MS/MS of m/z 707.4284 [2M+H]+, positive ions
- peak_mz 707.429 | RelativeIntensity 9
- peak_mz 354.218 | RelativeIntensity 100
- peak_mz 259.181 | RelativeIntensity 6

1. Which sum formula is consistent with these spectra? C21H27N3O2
2. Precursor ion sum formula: C42H55N6O4+
3. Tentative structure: O=C(NCc1ccc(Cn2ccccc2=O)cc1)N1CCCCCCC1
4. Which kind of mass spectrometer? Bruker timsTOF Pro 2
5. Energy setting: 20 eV
6. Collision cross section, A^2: 253.5
